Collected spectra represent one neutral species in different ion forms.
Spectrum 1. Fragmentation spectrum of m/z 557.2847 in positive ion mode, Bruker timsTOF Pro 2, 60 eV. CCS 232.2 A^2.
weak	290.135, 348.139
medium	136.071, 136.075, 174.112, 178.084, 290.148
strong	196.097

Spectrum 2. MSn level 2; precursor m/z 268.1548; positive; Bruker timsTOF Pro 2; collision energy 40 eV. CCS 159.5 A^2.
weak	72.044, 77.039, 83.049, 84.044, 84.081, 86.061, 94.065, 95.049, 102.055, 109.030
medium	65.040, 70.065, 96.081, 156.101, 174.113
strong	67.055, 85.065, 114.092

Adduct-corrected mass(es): 267.1477 from 557.2847 as [2M+Na]+; 267.1475 from 268.1548 as [M+H]+.
Formula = C14H21NO4
Fragments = from the [M+H]+ precursor, 174.113 C8H16NO3+; 114.092 C6H12NO+; 85.065 C5H9O+; 70.065 C4H8N+; 67.055 C5H7+
Smiles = O=C(O)CCN(CC1CCCO1)C(=O)C1CC=CC1
